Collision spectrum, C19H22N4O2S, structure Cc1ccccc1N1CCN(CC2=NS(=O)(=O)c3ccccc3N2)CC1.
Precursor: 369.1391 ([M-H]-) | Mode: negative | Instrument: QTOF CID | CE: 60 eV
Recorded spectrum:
107.0377 114
116.0379 56
117.0459 65
122.0068 59
130.0538 440
132.0332 39
155.0045 29
165.9968 55
181.0085 29
194.0153 999
222.0342 80
369.1357 37
